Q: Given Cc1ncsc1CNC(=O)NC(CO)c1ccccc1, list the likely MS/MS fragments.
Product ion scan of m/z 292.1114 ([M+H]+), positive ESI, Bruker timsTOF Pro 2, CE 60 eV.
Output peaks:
<113.0299, 100> "C5H7NS+"
<112.0223, 43> "C5H6NS+"
<155.0279, 37> "C6H7N2OS+"
<103.0549, 27> "C8H7+"
<100.0225, 25> "C4H6NS+"
<77.0395, 16> "C6H5+"
<85.0115, 12>
<86.0066, 8> "C3H4NS+"
<73.0113, 4>
<95.0612, 4>
<91.0554, 3> "C7H7+"
<70.9958, 3>
Ion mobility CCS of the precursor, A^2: 171.8
